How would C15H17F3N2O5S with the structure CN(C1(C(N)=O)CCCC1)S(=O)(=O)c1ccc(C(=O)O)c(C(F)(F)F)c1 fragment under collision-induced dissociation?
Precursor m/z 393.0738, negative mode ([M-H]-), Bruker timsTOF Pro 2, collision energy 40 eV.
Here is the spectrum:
mass_to_charge: [285.122,238.015,237.007,207.981,160.038,145.027,144.019,141.103]
rel_int: [28,38,11,100,41,16,65,22]
Collision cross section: 184.1
